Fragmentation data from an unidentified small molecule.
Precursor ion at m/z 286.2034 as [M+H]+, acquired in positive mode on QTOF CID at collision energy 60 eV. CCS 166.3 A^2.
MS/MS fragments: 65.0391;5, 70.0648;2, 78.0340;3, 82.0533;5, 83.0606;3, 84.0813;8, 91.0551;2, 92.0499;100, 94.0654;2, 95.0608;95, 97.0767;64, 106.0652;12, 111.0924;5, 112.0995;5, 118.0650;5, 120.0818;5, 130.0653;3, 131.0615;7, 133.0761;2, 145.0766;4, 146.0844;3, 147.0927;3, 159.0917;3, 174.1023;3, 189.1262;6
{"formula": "C16H23N5", "smiles": "CC1CN(Cc2cccnc2)CCN1Cc1nccn1C", "name": "2-methyl-1-[(1-methyl-1H-imidazol-2-yl)methyl]-4-[(pyridin-3-yl)methyl]piperazine"}
